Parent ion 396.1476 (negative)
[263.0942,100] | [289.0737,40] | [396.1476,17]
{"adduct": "[M-H]-", "formula": "C22H24ClN3O2", "precursor_ion": "C22H23ClN3O2-", "smiles": "Cc1cccc(NC(=O)CCc2nc3cc(Cl)ccc3n(CC(C)C)c2=O)c1", "instrument": "Orbitrap ID-X", "collision_energy": "20% (normalized)"}
